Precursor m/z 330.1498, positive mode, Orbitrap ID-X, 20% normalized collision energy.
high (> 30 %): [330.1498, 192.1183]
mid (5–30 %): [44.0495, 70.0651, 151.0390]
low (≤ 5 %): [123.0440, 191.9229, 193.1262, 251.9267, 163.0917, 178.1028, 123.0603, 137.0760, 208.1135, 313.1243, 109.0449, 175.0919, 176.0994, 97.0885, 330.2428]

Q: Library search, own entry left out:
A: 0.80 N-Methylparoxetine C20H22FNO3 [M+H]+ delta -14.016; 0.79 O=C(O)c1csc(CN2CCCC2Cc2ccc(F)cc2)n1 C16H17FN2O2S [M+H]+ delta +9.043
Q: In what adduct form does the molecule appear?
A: [M+H]+
Q: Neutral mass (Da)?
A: 329.1427
Q: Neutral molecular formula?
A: C19H20FNO3
Q: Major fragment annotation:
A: 192.1183 C12H15FN+; 70.0651 C4H8N+; 44.0495 C2H6N+
Q: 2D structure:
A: Fc1ccc(C2CCNCC2COc2ccc3c(c2)OCO3)cc1
Q: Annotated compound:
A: paroxetine
